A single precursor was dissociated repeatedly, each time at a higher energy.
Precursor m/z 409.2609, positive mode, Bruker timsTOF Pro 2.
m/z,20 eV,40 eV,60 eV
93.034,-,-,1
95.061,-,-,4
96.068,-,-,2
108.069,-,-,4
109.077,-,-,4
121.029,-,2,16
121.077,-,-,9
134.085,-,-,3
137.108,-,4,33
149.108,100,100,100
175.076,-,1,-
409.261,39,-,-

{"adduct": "[M+H]+", "fragments": "149.108 C9H13N2+, 137.108 C8H13N2+, 121.029 C7H5O2+", "formula": "C24H32N4O2", "smiles": "n1c(C)c(CN2CCN(C(=O)c3ccc(OCC4CC4)cc3)CC2)n2c1CCCC2"}
